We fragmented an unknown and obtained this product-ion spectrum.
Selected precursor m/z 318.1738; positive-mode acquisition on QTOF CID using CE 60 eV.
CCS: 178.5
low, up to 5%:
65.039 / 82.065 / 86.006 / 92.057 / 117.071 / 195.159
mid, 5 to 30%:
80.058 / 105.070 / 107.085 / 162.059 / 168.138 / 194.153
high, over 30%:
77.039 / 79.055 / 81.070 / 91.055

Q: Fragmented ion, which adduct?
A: [M+H]+
Q: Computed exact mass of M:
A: 317.1661
Q: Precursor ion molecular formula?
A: C15H28NO4S+
Q: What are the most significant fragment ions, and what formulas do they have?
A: 162.059 C6H12NO2S+, 91.055 C7H7+, 81.070 C6H9+, 79.055 C6H7+, 77.039 C6H5+
Q: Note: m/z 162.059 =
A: C6H12NO2S+
Q: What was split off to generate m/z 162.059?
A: C9H16O2
Q: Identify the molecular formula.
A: C15H27NO4S
Q: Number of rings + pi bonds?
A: 3
Q: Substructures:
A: amide, sulfone, methoxy
Q: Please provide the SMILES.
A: COCCN(C(=O)CCC1CCCC1)C1CCS(=O)(=O)C1
